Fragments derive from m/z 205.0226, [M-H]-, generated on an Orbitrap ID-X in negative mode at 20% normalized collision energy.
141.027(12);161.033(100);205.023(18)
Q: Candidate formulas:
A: C12H8ClF (+0.1 ppm), C5H10N4OS2 (+1.3 ppm), C7H5F3N2O2 (-2.1 ppm), C8H9F2O2P (-4.6 ppm); 5 CHNOPSFCl formulas within 5 ppm
Q: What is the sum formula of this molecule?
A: C7H5F3N2O2
Q: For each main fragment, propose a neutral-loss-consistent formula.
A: 161.033 C6H4F3N2-; 141.027 C6H3F2N2-
Q: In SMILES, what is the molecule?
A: Nc1ccc(C(F)(F)F)nc1C(=O)O
